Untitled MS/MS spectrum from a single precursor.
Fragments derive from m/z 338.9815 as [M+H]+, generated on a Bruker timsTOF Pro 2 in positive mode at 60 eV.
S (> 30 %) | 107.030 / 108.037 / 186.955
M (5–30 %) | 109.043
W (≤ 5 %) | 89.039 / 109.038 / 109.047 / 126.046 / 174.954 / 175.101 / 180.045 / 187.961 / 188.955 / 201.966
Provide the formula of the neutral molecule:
C10H12BrFN2O3S
Structural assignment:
Cc1cc(F)c(Br)cc1S(=O)(=O)NC(C)C(N)=O
